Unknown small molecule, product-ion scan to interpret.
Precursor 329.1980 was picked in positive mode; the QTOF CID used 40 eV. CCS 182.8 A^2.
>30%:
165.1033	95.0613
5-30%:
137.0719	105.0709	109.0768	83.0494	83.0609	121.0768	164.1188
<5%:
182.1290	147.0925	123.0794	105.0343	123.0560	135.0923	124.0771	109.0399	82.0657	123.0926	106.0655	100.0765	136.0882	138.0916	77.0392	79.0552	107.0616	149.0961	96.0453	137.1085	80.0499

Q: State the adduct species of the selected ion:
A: [M+H]+
Q: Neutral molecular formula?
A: C18H24N4O2
Q: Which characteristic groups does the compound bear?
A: urea, benzene ring, pyrazole
Q: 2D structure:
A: Cc1cccc(CNC(=O)NC2CCCOC2c2cnn(C)c2)c1
